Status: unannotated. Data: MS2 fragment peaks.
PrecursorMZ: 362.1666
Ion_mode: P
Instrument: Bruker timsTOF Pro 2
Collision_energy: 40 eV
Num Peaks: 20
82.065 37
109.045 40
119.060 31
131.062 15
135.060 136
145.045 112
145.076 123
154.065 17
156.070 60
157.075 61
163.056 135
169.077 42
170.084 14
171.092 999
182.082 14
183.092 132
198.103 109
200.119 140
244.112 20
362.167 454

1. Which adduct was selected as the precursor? [M+H]+
2. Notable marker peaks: 109.045 = fluorobenzyl
3. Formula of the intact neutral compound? C22H20FN3O
4. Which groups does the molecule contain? amide; benzene ring; pyridine; aryl fluoride
5. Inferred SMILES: O=C(C1CC1c1ccccc1F)N1CC=C(c2c[nH]c3ncccc23)CC1
